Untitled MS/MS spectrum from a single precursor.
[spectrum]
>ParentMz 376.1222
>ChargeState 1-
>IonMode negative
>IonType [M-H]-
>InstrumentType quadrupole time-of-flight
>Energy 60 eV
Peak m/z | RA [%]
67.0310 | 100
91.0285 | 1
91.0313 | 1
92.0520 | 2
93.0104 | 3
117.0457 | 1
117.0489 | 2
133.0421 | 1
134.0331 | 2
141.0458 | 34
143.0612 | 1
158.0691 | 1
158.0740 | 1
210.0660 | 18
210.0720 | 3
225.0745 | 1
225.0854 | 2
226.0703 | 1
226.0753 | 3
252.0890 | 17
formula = C20H16FN5O2
smiles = c1cccc(-n2ncc3c(=O)[nH]c(N4CCOc5cccc(F)c5C4)nc32)c1
